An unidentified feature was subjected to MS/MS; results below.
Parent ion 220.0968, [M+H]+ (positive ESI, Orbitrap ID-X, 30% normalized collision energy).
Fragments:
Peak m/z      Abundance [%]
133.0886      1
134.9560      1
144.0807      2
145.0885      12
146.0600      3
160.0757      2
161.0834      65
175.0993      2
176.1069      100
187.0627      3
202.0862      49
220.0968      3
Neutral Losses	H2O (water) to 202.0862, CO2 (carbon dioxide) to 176.1069
Formula	C12H13NO3
Rdbe	7
Groups	carboxylic acid; methoxy; benzene ring; indole
Name	5-Methoxy-1,2-dimethyl-1H-indole-3-carboxylic acid
Smiles	COc1ccc2c(c1)c(C(=O)O)c(C)n2C
